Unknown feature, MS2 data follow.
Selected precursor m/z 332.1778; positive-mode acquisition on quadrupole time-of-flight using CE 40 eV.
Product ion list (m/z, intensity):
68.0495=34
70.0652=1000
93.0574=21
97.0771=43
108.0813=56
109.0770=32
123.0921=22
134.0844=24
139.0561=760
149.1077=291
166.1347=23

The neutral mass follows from [M+H]+ as 332.1778 - 1.0073 = 331.1705 Da.
Accurate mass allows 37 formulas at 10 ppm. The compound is C18H22FN3O2 (+2.8 ppm, 9 rings plus double bonds).
Consistent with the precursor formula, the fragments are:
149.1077 C9H13N2+, loss of C9H10FNO2
139.0561 C8H8FO+, loss of C10H15N3O
108.0813 C7H10N+, loss of C11H13FN2O2
97.0771 C5H9N2+, loss of C13H14FNO2
70.0652 C4H8N+, loss of C14H15FN2O2; pyrrolinium (proline/pyrrolidine immonium)
68.0495 C4H6N+, loss of C14H17FN2O2
Which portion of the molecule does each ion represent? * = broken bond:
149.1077 *CCCC(*)c1c(C)n[nH]c1C
139.0561 *Cc1ccc(OC)c(F)c1
97.0771 *c1c(C)n[nH]c1C
70.0652 *C1CCCN1*
Candidate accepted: COc1ccc(CC(=O)N2CCCC2c2c(C)n[nH]c2C)cc1F, C18H22FN3O2.
